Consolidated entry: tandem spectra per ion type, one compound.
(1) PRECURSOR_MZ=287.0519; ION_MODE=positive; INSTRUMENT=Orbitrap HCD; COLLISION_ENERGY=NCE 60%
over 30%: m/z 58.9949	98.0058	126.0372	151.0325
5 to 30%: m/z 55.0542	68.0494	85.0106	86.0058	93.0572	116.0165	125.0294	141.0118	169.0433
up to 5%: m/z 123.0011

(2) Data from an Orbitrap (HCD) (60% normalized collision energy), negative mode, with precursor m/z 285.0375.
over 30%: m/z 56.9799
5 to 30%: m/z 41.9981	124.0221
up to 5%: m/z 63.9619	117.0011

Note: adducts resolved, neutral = 286.0446 from 287.0519 as [M+H]+, 286.0448 from 285.0375 as [M-H]-.
- Give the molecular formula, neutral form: C11H14N2O3S2
- Give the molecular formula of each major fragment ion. from the [M+H]+ precursor, 151.0325 C7H7N2S+, 141.0118 C5H5N2OS+, 126.0372 C6H8NS+, 98.0058 C4H4NS+, 58.9949 C2H3S+
- In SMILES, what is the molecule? O=C(NS(=O)(=O)C1CCC1)c1cnc(C2CC2)s1
